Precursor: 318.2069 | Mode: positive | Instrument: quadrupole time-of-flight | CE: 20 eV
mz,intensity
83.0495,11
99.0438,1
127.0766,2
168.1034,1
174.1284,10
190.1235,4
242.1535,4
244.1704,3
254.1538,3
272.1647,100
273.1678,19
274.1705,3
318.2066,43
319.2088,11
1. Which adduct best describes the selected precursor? [M+H]+
2. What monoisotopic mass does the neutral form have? 317.1991
3. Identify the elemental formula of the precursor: C19H28NO3+
4. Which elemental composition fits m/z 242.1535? C16H20NO+
5. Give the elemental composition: C19H27NO3
6. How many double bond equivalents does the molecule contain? 7
7. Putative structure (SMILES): CCOCC1(C(=O)N2CCC(c3ccccc3)C(CO)C2)CC1
